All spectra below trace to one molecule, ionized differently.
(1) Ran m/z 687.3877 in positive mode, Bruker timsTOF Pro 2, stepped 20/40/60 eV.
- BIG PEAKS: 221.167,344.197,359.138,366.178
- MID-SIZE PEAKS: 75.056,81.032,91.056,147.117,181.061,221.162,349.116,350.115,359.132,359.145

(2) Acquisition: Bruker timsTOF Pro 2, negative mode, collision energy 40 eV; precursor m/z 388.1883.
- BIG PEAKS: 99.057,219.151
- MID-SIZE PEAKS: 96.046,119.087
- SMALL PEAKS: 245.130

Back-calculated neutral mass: 343.1902 from 687.3877 as [2M+H]+; 343.1901 from 388.1883 as [M+HCOO]-.
formula	C19H25N3O3
fragments	from the [2M+H]+ precursor, 344.197 C19H26N3O3+; 221.167 C13H21N2O+; 181.061 C8H9N2O3+; 147.117 C11H15+; 75.056 C2H7N2O+
smiles	CC(NC(=O)CNC(=O)NCc1ccco1)C(C)(C)c1ccccc1
